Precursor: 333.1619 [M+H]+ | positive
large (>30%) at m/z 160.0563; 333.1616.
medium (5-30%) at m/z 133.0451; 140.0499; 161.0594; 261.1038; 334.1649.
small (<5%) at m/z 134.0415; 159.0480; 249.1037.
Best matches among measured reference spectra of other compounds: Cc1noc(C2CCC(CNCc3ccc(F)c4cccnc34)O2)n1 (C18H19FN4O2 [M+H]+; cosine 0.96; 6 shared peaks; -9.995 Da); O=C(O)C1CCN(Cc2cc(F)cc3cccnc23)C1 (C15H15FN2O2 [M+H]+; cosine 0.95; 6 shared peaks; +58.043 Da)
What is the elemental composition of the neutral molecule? C18H21FN2O3
Molecular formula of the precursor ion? C18H22FN2O3+
Formula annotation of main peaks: 261.1038 C14H14FN2O2+, 249.1037 C13H14FN2O2+, 160.0563 C10H7FN+, 140.0499 C10H6N+
m/z 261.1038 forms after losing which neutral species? C4H8O
Best-matching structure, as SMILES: COC(=O)CN(Cc1cc(F)cc2cccnc12)C1CCOCC1
Instrument: Bruker timsTOF Pro 2
Energy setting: stepped 20/40/60 eV
CCS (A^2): 173.6
